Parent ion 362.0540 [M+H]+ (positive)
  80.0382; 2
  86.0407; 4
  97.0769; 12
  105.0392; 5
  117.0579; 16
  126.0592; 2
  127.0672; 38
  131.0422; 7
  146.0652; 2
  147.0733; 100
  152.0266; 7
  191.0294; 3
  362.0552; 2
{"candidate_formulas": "C14H14ClF2N3O2S (+1.1 ppm), C20H6F3N3O (+1.2 ppm), C18H11F3NO2P (-3.4 ppm); 134 CHNOPSFCl formulas within 10 ppm", "formula": "C14H14ClF2N3O2S", "fragments": "147.0733 C6H9F2N2+, 131.0422 C5H5F2N2+, 117.0579 C8H7N+, 97.0769 C5H9N2+", "smiles": "c1(S(=O)(=O)N2Cc3cccc(Cl)c3C2)c(C(F)F)c(C)nn1C", "instrument": "Bruker timsTOF Pro 2", "collision_energy": "40 eV", "ccs": "175.9"}
